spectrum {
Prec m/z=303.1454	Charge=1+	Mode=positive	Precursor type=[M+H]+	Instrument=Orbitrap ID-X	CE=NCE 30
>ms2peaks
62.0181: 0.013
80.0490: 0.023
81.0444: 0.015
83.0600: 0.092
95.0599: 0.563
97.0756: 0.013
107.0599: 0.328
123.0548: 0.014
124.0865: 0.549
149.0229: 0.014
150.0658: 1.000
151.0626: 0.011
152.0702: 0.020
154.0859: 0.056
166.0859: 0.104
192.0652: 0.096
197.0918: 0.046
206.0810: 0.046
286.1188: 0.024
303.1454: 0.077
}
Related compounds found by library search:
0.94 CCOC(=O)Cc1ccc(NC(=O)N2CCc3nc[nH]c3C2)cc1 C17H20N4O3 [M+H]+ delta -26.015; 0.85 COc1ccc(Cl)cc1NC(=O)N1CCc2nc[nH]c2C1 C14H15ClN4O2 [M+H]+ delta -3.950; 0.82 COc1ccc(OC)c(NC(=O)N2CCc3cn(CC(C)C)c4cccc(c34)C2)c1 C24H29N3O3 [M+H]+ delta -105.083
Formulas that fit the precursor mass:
C15H18N4O3 (+0.8 ppm), C10H19ClN8O (+3.6 ppm), C12H25ClF2N2S (-4.6 ppm), C13H23N2O4P (-4.7 ppm); 16 CHNOPSFCl formulas within 5 ppm
Composition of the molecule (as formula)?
C15H18N4O3
Which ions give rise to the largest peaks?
150.0658 C7H8N3O+; 124.0865 C6H10N3+; 95.0599 C5H7N2+
Equivalents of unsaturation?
9
Report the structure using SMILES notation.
COc1ccc(NC(=O)N2CCc3nc[nH]c3C2)cc1OC
Best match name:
N-(3,4-DIMETHOXYPHENYL)-1H,4H,5H,6H,7H-IMIDAZO[4,5-C]PYRIDINE-5-CARBOXAMIDE
